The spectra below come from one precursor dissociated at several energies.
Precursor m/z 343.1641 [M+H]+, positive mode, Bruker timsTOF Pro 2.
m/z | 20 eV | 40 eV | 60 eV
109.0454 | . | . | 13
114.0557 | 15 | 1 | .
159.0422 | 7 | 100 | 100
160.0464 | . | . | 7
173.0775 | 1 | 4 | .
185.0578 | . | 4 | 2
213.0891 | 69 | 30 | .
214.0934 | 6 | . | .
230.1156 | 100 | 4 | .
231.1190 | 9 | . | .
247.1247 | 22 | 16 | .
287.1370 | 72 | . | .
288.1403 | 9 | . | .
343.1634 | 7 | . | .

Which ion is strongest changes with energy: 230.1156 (C12H15F3N+) at the low end, 159.0422 (C8H6F3+) at the high end.
FRAGMENTS: 287.1370 C14H18F3N2O+, 230.1156 C12H15F3N+, 213.0891 C12H12F3+, 159.0422 C8H6F3+, 114.0557 C5H8NO2+
FORMULA: C17H21F3N2O2
SMILES: CCC(=O)NCC(=O)NCC1(c2cccc(C(F)(F)F)c2)CCC1
